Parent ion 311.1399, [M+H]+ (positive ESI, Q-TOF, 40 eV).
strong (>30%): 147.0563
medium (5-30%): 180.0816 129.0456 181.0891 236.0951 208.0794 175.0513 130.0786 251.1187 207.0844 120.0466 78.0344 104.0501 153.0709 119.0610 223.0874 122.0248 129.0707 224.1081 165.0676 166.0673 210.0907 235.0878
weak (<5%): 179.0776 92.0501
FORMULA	C18H18N2O3
SMILES	COC(=O)c1ccc(C(=O)NC2CCC2c2ccccc2)cn1
